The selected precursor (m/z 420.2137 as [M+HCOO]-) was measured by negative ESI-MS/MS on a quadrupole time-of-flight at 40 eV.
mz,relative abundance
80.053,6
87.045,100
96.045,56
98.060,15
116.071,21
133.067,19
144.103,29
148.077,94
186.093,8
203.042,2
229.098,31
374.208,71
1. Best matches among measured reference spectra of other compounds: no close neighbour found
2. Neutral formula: C20H29N3O4
3. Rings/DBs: 8
4. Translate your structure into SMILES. CCOCC1CN(C(=O)NC2CC(=O)N(Cc3ccccc3)C2C)CCO1
5. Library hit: N-(1-benzyl-2-methyl-5-oxopyrrolidin-3-yl)-2-(ethoxymethyl)morpholine-4-carboxamide
